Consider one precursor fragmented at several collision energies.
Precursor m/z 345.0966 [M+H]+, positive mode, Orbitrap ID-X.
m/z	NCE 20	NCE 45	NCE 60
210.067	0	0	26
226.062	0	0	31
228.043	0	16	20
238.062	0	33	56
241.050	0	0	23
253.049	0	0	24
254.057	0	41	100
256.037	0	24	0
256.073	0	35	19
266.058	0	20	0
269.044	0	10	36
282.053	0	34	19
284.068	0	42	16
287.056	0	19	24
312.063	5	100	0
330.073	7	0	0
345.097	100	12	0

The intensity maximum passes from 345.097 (C18H17O7+) at low energy to 254.057 (C15H10O4+) at high energy.
Which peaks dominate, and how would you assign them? 312.063 C17H12O6+; 287.056 C15H11O6+; 284.068 C16H12O5+; 282.053 C16H10O5+; 269.044 C15H9O5+; 266.058 C16H10O4+; 256.073 C15H12O4+; 254.057 C15H10O4+. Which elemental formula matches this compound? C18H16O7. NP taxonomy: Polyketides > Polycyclic aromatic polyketides > Anthraquinones and anthrones. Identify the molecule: Obtusin. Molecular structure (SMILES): COc1cc2c(c(O)c1OC)C(=O)c1c(cc(C)c(O)c1OC)C2=O. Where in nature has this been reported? Senna obtusifolia, Senna tora and others.
